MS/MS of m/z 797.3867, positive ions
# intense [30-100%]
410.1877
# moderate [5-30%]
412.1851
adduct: [2M+Na]+
formula: C21H29N3O2S
precursor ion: C42H58N6NaO4S2+
instrument: Bruker timsTOF Pro 2
collision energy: 40 eV
ccs: 278.8
